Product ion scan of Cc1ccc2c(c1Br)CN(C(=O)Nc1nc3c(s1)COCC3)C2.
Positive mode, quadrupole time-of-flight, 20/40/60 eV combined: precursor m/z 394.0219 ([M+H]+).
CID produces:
131.0734:377[C9H9N+] 153.0123:618[C6H5N2OS+] 183.0226:999 212.0071:327[C9H11BrN+] 237.9867:432[C10H9BrNO+] 394.0229:506[C16H17BrN3O2S+]
CCS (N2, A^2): 186.8
